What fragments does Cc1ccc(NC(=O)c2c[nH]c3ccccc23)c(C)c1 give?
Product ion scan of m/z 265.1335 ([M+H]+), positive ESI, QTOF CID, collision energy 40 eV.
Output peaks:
strong (>30%): 144.045 [C9H6NO+]
medium (5-30%): 122.097 [C8H12N+] 118.066 [C8H8N+] 116.050 [C8H6N+] 107.073 [C7H9N+]
weak (<5%): 120.082 [C8H10N+] 106.065 [C7H8N+] 105.071 [C8H9+] 89.039 [C7H5+]
